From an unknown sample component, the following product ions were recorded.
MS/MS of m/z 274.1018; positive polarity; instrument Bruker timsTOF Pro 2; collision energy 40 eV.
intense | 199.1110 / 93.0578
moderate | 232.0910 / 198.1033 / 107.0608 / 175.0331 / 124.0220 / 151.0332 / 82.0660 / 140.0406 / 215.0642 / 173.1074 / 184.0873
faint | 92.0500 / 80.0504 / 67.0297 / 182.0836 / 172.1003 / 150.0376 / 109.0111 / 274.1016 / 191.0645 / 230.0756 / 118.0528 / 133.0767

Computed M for [M+H]+: 274.1018 - 1.0073 = 273.0945
formula_candidates=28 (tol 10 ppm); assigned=C14H15N3OS; error=+3.4 ppm; rdbe=9
Sub-formulas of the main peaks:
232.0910 C12H14N3S+, loss of ketene (C2H2O)
215.0642 C12H11N2S+, loss of C2H5NO
140.0406 C6H8N2S+, loss of C8H8NO
124.0220 C6H6NS+, loss of C8H10N2O
107.0608 C6H7N2+, loss of C8H9NOS
93.0578 C6H7N+, loss of C8H9N2OS
92.0500 C6H6N+, loss of C8H10N2OS
Candidate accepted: c1(NC(C)=O)ccc(Sc2nc(C)cc(C)n2)cc1, C14H15N3OS.
